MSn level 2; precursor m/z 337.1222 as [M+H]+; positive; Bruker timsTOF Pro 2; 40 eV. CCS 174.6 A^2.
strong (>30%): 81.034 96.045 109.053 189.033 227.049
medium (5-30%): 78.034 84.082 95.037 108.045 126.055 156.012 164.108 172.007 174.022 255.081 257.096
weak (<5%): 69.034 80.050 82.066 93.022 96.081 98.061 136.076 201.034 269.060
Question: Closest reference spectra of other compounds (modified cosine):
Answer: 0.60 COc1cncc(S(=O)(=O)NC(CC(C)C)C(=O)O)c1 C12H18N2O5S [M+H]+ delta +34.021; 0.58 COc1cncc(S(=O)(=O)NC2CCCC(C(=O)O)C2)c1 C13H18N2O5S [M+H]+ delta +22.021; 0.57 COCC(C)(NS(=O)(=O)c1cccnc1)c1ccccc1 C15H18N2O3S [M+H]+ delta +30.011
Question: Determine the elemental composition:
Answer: C16H20N2O4S
Question: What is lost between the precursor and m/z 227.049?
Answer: C7H10O
Question: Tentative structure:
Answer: COc1ccc(S(=O)(=O)N(Cc2ccco2)C2CCCC2)cn1
Question: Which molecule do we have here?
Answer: N-cyclopentyl-N-[(furan-2-yl)methyl]-6-methoxypyridine-3-sulfonamide
